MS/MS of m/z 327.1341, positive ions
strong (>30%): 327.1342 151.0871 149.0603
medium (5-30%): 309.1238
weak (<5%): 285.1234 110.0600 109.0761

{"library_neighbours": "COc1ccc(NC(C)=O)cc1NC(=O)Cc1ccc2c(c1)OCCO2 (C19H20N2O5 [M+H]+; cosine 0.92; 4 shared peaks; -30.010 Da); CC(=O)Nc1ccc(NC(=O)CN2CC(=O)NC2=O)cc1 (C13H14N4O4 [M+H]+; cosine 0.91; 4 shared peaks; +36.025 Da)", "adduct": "[M+H]+", "candidate_formulas": "C18H18N2O4 (+0.5 ppm), C18H24ClFS (-0.9 ppm), C13H21F3N2O2S (-2.3 ppm); 58 CHNOPSFCl formulas within 10 ppm", "formula": "C18H18N2O4", "fragments": "309.1238 C18H17N2O3+, 285.1234 C16H17N2O3+, 151.0871 C8H11N2O+, 149.0603 C9H9O2+, 109.0761 C6H9N2+", "smiles": "CC(=O)Nc1cccc(NC(=O)Cc2ccc3c(c2)OCCO3)c1", "instrument": "Bruker timsTOF Pro 2", "collision_energy": "20 eV", "ccs": "179.8"}
